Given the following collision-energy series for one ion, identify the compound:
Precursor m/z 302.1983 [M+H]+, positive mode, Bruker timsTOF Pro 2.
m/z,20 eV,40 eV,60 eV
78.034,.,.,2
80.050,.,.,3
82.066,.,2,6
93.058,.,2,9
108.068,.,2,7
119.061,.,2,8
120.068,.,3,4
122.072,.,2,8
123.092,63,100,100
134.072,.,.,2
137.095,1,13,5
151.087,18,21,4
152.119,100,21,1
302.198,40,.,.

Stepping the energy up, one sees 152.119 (C8H14N3+) lose its lead to 123.092 (C7H11N2+).
Question: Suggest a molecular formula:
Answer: C16H23N5O
Question: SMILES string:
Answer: Cc1nn(C)c(C)c1CC(=O)N(C)c1cccnc1N(C)C
